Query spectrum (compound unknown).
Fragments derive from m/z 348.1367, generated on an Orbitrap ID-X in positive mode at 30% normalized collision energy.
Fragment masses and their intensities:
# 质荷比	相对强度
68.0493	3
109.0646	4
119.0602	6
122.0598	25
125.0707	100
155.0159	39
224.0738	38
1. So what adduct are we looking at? [M+H]+
2. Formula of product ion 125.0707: C6H9N2O+
3. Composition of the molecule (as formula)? C17H21N3O3S
4. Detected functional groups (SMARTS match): sulfonamide; benzene ring; pyrrolidine; pyrimidine
5. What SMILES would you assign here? Cc1ccc(S(=O)(=O)N2CCC(Oc3cc(C)nc(C)n3)C2)cc1
6. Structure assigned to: 2,4-dimethyl-6-{[1-(4-methylbenzenesulfonyl)pyrrolidin-3-yl]oxy}pyrimidine
